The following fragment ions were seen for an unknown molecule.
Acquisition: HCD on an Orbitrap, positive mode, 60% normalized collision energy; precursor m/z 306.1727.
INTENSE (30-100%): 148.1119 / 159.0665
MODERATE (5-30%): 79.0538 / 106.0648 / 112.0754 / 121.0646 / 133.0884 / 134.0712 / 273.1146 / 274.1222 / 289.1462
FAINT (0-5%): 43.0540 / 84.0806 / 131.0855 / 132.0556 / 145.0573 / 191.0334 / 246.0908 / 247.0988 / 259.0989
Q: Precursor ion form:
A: [M+H]+
Q: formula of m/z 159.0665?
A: C8H7N4+
Q: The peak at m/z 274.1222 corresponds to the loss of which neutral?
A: CH6N
Q: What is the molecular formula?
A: C18H19N5
Q: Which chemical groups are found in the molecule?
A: aniline nitrogen; guanidine; benzene ring; imidazole
Q: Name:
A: 4-[4-(propan-2-yl)phenyl]-4,10-dihydro[1,3,5]triazino[1,2-a]benzimidazol-2-amine
Q: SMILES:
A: c1cccc2nc3n(c12)C(c1ccc(C(C)C)cc1)N=C(N)N3
